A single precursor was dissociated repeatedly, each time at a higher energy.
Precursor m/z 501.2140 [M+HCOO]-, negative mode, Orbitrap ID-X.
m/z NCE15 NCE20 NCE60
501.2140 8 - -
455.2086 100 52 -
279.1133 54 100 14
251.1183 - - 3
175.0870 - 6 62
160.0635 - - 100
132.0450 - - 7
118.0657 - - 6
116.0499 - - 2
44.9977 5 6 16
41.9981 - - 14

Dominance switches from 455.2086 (C27H27N4O3-) to 160.0635 (C9H8N2O-) across the collision energy range.
{"fragments": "455.2086 C27H27N4O3-, 279.1133 C17H15N2O2-, 175.0870 C10H11N2O-, 160.0635 C9H8N2O-, 41.9981 CNO-", "formula": "C27H28N4O3", "smiles": "Cc1ccc(CNC(=O)c2cccc(CNC(=O)Nc3ccc4c(c3)CCC(=O)N4C)c2)cc1"}
